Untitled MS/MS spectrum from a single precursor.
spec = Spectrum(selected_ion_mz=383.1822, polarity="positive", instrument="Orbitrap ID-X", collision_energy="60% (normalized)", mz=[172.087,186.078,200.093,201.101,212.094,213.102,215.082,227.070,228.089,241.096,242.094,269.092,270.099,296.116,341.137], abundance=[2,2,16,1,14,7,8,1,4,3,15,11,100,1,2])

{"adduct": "[M+H]+", "formula": "C19H22N6O3", "smiles": "CC(Oc1ccc2c(c1)OCCn1cc(-c3ncnn3C(C)C)nc1-2)C(N)=O"}
